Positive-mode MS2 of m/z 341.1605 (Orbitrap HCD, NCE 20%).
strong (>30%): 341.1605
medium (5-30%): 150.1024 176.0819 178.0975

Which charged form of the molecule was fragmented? [M+H]+. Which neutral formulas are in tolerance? C10H21F5N4O3 (-0.5 ppm), C18H20N4O3 (-0.9 ppm), C10H24N6O5S (+1.0 ppm), C11H20N10OS (-2.9 ppm), C11H17FN10O2 (+3.6 ppm); 26 CHNOPSFCl formulas within 5 ppm. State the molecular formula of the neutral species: C18H20N4O3. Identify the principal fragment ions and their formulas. 178.0975 C9H12N3O+, 176.0819 C9H10N3O+, 150.1024 C8H12N3+. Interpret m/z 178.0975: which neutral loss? C9H9NO2. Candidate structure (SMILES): CCOc1ccc(NC(=O)N2CCN(c3cccnc3)C(=O)C2)cc1.
